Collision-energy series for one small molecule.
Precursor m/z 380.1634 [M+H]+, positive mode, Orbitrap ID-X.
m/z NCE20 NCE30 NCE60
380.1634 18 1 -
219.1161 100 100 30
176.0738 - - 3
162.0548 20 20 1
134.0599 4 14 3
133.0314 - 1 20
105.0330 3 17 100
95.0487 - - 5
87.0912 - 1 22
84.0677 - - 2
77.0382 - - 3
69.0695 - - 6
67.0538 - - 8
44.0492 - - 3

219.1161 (C9H19N2O2S+) dominates at low energy and 105.0330 (C7H5O+) at high energy.
FRAGMENTS: 219.1161 C9H19N2O2S+, 162.0548 C9H8NO2+, 134.0599 C8H8NO+, 133.0314 C5H9O2S+, 105.0330 C7H5O+, 87.0912 C4H11N2+
FORMULA: C18H25N3O4S
SMILES: O=C(NCC(=O)N1CCN(C2CCS(=O)(=O)CC2)CC1)c1ccccc1
